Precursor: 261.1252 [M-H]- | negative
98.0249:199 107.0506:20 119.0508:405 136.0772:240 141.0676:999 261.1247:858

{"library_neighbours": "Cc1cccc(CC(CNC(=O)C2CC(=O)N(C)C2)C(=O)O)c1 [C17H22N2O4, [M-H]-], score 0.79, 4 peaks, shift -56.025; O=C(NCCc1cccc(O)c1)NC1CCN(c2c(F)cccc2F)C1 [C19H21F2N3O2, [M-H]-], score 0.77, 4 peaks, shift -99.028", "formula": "C14H18N2O3", "fragments": "141.0676 C6H9N2O2-, 136.0772 C8H10NO-, 119.0508 C8H7O-, 98.0249 C4H4NO2-", "smiles": "CN1CC(C(=O)NCCc2ccccc2O)CC1=O", "instrument": "Bruker timsTOF Pro 2", "collision_energy": "20/40/60 eV combined", "ccs": "170.3"}
